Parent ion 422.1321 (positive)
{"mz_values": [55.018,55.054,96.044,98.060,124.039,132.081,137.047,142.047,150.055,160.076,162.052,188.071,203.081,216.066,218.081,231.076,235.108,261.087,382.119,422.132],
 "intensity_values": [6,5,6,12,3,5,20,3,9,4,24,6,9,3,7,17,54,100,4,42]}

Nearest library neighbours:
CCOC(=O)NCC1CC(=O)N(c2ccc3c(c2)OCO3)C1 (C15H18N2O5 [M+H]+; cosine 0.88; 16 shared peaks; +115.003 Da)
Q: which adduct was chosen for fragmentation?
[M+H]+
Neutral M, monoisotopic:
421.1249
Which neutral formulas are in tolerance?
C20H18F3N3O4 (-0.3 ppm), C15H24N3O9P (-0.5 ppm), C10H16F5N9O4 (+0.7 ppm), C15H22ClF2N7OS (-3.5 ppm), C25H24ClNOS (-4.5 ppm); 102 CHNOPSFCl formulas within 5 ppm
Based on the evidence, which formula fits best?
C20H18F3N3O4
Fragment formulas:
261.087 C13H13N2O4+; 235.108 C12H15N2O3+; 231.076 C12H11N2O3+; 162.052 C7H7F3N+; 137.047 C7H7NO2+
Candidate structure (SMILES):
O=C(NCC1CC(=O)N(c2ccc3c(c2)OCO3)C1)Nc1cccc(C(F)(F)F)c1
Which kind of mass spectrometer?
Orbitrap ID-X
CE:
stepped or merged NCE 20/30/60
